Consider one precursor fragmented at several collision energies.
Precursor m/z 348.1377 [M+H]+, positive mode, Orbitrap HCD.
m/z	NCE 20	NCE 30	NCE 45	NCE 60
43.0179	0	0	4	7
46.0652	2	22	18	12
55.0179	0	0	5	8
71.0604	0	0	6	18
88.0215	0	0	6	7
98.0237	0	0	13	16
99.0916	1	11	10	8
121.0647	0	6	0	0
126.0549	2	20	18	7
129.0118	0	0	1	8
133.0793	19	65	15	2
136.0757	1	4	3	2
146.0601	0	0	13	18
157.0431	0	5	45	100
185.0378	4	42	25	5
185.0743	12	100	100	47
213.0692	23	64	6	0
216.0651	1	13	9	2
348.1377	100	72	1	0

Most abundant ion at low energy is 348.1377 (C17H22N3O3S+); at high energy it is 157.0431 (C6H9N2OS+).
FRAGMENTS: 216.0651 C12H10NO3+; 213.0692 C9H13N2O2S+; 185.0743 C8H13N2OS+; 185.0378 C7H9N2O2S+; 157.0431 C6H9N2OS+; 146.0601 C9H8NO+; 133.0793 C5H13N2S+; 126.0549 C6H8NO2+
FORMULA: C17H21N3O3S
SMILES: c1(C(C)=O)ccc(NC(=O)CC2SC(=NCC)N(CC)C2=O)cc1
